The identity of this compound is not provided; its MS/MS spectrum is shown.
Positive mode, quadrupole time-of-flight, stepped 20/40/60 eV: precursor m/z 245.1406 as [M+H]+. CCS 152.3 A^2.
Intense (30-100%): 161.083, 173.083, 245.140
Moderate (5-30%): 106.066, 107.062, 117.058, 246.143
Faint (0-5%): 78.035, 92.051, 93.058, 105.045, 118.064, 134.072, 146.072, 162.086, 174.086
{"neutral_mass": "244.1324", "formula": "C13H16N4O", "rdbe": "8", "smiles": "c1ccc(-c2n[nH]cc2NC2CCOCC2)nc1"}
